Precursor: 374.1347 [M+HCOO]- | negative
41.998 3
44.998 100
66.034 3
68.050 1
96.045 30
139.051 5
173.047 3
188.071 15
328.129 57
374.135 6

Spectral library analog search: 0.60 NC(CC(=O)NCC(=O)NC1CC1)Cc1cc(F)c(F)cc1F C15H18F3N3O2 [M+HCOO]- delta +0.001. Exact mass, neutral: 329.1376. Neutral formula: C17H19N3O4. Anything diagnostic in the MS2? 41.998 = cyanate. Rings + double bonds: 10. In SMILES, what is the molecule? COc1cccc(N2CC(NC(=O)NCc3ccco3)CC2=O)c1. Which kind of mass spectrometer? Orbitrap ID-X. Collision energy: merged NCE 15/20/60.
